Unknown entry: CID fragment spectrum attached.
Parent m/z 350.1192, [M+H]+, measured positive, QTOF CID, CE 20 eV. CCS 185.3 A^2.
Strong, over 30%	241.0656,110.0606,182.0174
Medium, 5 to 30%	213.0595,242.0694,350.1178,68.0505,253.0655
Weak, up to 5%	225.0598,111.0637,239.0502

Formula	C16H17ClFN5O
Smiles	Cc1noc(C)c1CN(C)Cc1cn(-c2ccc(F)c(Cl)c2)nn1
